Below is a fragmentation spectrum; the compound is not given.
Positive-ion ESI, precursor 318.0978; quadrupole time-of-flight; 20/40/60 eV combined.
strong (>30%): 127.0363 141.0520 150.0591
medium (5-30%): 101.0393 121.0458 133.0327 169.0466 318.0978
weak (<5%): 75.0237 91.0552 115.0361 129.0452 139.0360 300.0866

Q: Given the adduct [M+H]+, what is the neutral mass? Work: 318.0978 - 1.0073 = 317.0905 Da.
Accurate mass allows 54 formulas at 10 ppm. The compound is C14H17F2NO3S (+2.5 ppm, 6 rings plus double bonds).
Annotated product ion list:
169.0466 C9H7F2O+, loss of C5H11NO2S
150.0591 C5H12NO2S+, loss of C9H6F2O
141.0520 C8H7F2+, loss of C6H11NO3S
133.0327 C5H9O2S+, loss of C9H9F2NO
127.0363 C7H5F2+, loss of C7H13NO3S
Substructure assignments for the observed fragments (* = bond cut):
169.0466 *C(=O)CCc1ccc(F)c(F)c1
150.0591 *NCC1CCS(=O)(=O)C1
141.0520 *CCc1ccc(F)c(F)c1
133.0327 *CC1CCS(=O)(=O)C1
Pretty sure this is O=C(CCc1ccc(F)c(F)c1)NCC1CCS(=O)(=O)C1 - formula checks out as C14H17F2NO3S.
WARNING: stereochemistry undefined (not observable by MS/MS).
